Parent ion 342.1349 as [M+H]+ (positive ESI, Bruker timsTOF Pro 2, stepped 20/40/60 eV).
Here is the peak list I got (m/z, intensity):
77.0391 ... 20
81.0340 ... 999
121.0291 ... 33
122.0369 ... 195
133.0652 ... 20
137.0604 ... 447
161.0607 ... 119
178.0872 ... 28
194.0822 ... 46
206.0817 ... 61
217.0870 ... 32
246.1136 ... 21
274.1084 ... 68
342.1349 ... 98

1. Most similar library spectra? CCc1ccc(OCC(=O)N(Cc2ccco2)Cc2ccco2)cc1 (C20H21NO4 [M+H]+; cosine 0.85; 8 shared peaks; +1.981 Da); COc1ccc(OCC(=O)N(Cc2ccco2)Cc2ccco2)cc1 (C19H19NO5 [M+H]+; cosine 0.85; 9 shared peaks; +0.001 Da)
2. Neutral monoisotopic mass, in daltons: 341.1263
3. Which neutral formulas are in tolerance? C16H20FNO6 (+0.5 ppm), C12H17ClFN9 (-0.9 ppm), C12H19N7O3S (+1.8 ppm), C19H19NO5 (+3.8 ppm), C12H22ClF2N5S (+7.0 ppm); 55 CHNOPSFCl formulas within 10 ppm
4. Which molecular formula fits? C19H19NO5
5. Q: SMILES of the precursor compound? COc1ccccc1OCC(=O)N(Cc1ccco1)Cc1ccco1
